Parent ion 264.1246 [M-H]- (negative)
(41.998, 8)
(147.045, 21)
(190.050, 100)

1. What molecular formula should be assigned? C14H19NO4
2. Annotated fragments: 190.050 C10H8NO3-; 147.045 C9H7O2-; 41.998 CNO-
3. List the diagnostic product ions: 41.998 = cyanate
4. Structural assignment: CC(C)(C)OC(=O)NC(Cc1ccccc1)C(=O)O
5. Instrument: Orbitrap ID-X
6. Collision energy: NCE 15
